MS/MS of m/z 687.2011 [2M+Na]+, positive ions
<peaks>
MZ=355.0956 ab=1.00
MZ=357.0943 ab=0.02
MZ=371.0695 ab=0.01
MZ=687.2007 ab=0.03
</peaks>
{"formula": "C14H16N6O2S", "instrument": "Bruker timsTOF Pro 2", "collision_energy": "20 eV", "ccs": "254.9"}
